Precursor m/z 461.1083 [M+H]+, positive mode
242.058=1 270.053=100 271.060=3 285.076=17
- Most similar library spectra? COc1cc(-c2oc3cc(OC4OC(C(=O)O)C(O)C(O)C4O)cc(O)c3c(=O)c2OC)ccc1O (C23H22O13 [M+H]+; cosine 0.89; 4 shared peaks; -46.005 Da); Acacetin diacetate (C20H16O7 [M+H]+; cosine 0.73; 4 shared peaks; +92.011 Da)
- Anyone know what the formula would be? C22H20O11
- Which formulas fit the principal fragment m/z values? 285.076 C16H13O5+; 270.053 C15H10O5+
- So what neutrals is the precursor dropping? C6H8O6 (an anhydro-hexuronic acid) to 285.076
- Biosynthetic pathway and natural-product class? Shikimates and Phenylpropanoids; Flavonoids
- Report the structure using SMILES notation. COc1c(OC2OC(C(=O)O)C(O)C(O)C2O)cc(O)c2c(=O)cc(-c3ccccc3)oc12
- Known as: Wogonoside
- MS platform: Orbitrap ID-X
- CE: NCE 60
